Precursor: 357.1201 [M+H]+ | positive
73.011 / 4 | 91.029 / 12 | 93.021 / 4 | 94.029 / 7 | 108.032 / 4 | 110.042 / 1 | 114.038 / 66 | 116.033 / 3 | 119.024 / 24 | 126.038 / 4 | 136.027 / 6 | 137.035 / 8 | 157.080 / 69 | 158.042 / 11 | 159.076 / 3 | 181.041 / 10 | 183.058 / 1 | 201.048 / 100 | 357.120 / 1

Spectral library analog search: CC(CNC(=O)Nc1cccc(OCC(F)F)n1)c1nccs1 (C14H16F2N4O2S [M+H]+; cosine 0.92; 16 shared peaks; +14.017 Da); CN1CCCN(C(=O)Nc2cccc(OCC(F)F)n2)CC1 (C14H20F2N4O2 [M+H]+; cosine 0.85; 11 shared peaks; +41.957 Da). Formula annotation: C15H18F2N4O2S. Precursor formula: C15H19F2N4O2S+. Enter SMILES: Cc1cnc(CCN(C)C(=O)Nc2cccc(OCC(F)F)n2)s1. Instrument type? Bruker timsTOF Pro 2. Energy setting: 20/40/60 eV combined. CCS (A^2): 181.1.
